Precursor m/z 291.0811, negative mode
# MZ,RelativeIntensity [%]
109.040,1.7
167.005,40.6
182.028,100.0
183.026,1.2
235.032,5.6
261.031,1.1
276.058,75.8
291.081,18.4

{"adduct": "[M-H]-", "neutral_mass": "292.0882", "candidate_formulas": "C14H16N2O3S (+0.7 ppm), C10H20F3O2PS (+3.4 ppm), C11H14F2N2O5 (+4.4 ppm), C16H17ClO3 (+6.0 ppm); 48 CHNOPSFCl formulas within 10 ppm", "formula": "C14H16N2O3S", "groups": "amide; benzene ring", "smiles": "N(Cc1c(C)noc1C)C(=O)c1ccc(S(C)=O)cc1", "name": "N-[(3,5-dimethyl-1,2-oxazol-4-yl)methyl]-4-methanesulfinylbenzamide", "instrument": "Bruker timsTOF Pro 2", "collision_energy": "20 eV", "ccs": "173.1"}
